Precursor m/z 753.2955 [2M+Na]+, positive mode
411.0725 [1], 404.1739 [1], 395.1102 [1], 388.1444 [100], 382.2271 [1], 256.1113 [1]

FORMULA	C21H20FN3O2
PRECURSOR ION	C42H40F2N6NaO4+
GROUPS	amide, benzene ring, pyrazole, aryl fluoride
NAME	5-(4-fluorophenyl)-N-{[(2R,3S)-2-phenyloxolan-3-yl]methyl}-1H-pyrazole-3-carboxamide
SMILES	O=C(NCC1CCOC1c1ccccc1)c1cc(-c2ccc(F)cc2)[nH]n1
INSTRUMENT	Bruker timsTOF Pro 2
COLLISION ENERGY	40 eV
CCS	267.0
